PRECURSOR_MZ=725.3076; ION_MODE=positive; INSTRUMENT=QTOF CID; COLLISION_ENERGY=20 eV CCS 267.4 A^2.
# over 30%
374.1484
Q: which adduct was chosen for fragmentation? [2M+Na]+
Theoretical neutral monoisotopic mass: 351.1583
Suggest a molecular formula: C20H21N3O3
